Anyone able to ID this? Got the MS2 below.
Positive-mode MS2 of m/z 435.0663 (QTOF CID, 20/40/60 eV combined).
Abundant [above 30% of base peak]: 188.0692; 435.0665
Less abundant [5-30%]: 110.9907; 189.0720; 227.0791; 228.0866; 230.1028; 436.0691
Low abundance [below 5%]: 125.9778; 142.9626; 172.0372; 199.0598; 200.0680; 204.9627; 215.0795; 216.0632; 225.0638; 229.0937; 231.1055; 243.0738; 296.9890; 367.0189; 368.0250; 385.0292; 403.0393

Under [M+H]+, neutral M equals 435.0663 - 1.0073 = 434.0590 Da.
Mass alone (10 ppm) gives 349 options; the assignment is C17H17F3N2O4S2, error +1.9 ppm, RDBE 9.
Product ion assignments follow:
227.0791 C11H10F3N2+, loss of C6H8O4S2
204.9627 C6H5O4S2+, loss of C11H13F3N2
188.0692 C9H9F3N+, loss of C8H9NO4S2
Substructure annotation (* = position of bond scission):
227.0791 *N1CCN(c2cccc(C(F)(F)F)c2)CC1
204.9627 *S(=O)(=O)c1ccsc1C(=O)OC
What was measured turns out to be COC(=O)c1sccc1S(=O)(=O)N1CCN(c2cccc(C(F)(F)F)c2)CC1, i.e. C17H17F3N2O4S2.
